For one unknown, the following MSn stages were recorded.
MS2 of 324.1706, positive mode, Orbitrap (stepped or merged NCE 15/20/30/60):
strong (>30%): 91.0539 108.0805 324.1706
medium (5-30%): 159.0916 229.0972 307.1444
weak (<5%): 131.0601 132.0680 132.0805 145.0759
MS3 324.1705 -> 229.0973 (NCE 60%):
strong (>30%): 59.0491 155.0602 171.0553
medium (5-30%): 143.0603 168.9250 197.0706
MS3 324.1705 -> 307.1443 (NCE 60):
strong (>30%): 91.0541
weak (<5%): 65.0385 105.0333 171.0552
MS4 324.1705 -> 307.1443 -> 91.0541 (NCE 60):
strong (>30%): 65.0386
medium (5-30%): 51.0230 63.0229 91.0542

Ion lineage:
C19H22N3O2+ -(C6H9N)-> C13H13N2O2+
C19H22N3O2+ -(H3N)-> C19H19N2O2+ -(C12H12N2O2)-> C7H7+
Adduct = [M+H]+
Formula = C19H21N3O2
Smiles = COCCn1ccc2c(NC(=O)NCc3ccccc3)cccc21
Name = 1-benzyl-3-(1-(2-methoxyethyl)-1H-indol-4-yl)urea
